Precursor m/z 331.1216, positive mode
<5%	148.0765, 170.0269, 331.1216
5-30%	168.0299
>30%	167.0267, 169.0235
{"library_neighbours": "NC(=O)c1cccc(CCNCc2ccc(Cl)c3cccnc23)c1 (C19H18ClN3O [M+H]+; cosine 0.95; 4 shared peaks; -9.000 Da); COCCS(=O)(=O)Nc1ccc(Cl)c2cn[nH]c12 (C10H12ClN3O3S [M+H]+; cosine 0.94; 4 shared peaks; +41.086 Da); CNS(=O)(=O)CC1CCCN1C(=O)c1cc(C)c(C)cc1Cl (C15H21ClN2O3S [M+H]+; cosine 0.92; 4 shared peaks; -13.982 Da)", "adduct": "[M+H]+", "neutral_mass": "330.1135", "formula": "C18H19ClN2O2", "groups": "amide; secondary amine; benzene ring; aryl chloride", "smiles": "CNC(=O)c1ccc(CNCc2cc(Cl)cc3c2OCC3)cc1", "instrument": "Bruker timsTOF Pro 2", "collision_energy": "20 eV", "ccs": "183.4"}
